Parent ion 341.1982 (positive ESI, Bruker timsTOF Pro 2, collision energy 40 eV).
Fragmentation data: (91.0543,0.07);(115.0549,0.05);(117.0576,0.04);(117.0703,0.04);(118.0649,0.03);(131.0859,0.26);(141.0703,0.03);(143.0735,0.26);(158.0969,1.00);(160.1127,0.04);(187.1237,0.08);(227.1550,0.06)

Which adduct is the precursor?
[M+H]+
Top-ranked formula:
C19H24N4O2
Tentative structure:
Cn1cc(OC2CN(Cc3ccccc3C(C)(C)C#N)CC2O)cn1
